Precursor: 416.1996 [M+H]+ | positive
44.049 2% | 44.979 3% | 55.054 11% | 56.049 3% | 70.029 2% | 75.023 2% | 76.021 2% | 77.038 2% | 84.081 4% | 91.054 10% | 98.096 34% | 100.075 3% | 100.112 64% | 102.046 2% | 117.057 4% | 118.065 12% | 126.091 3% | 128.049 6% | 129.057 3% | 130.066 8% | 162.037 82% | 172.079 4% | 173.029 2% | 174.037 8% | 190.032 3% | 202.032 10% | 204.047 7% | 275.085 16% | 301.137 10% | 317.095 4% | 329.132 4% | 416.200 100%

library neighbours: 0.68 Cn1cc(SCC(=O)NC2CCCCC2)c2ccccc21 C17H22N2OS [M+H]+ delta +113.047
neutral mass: 415.1930
formula: C22H29N3O3S
fragments: 301.137 C17H21N2OS+, 275.085 C14H15N2O2S+, 202.032 C11H8NOS+, 162.037 C9H8NS+, 118.065 C8H8N+, 100.112 C6H14N+, 98.096 C6H12N+, 55.054 C4H7+
smiles: O=C(CSc1cn(CC(=O)N2CCOCC2)c2ccccc12)N1CCCCCC1
instrument: Orbitrap ID-X, MSn scans merged into one pseudo-MS2
collision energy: merged NCE 20/40/45/60
